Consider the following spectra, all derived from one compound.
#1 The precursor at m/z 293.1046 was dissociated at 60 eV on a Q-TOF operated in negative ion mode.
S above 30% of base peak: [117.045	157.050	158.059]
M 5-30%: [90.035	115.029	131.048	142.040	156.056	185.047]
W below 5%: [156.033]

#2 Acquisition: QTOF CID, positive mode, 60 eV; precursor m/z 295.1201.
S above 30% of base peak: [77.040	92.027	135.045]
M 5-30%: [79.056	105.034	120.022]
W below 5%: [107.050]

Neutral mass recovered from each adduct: 294.1119 from 293.1046 as [M-H]-; 294.1128 from 295.1201 as [M+H]+.
FORMULA	C16H14N4O2
FRAGMENTS	from the [M-H]- precursor, 185.047 C9H5N4O-; 157.050 C8H5N4-; 142.040 C8H4N3-; 90.035 C6H4N-
SMILES	O(C)c1ccccc1C(=O)Nc1ccccc1-c1nnc[nH]1
